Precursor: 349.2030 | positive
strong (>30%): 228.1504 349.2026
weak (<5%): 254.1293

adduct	[M+H]+
formula	C21H24N4O
smiles	[nH]1c(C)cc(C)c1C(=O)N1CCc2c(ncn2CCc2ccccc2)C1
instrument	Bruker timsTOF Pro 2
collision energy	20 eV
ccs	186.7
